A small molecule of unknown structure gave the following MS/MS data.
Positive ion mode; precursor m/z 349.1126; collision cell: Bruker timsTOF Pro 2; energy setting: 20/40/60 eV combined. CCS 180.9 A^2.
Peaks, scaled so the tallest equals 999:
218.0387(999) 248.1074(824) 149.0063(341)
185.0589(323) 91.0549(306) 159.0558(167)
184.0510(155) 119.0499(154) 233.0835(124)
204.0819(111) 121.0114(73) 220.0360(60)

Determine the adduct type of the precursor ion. [M+H]+. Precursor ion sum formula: C19H17N4OS+. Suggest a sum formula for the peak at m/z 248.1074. C17H14NO+. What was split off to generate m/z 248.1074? C2H3N3S. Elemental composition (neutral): C19H16N4OS. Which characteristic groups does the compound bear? amide; thioether; benzene ring; alkyne. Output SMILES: C#Cc1cccc(N(C)C(=O)c2ccccc2CSc2nnc[nH]2)c1.
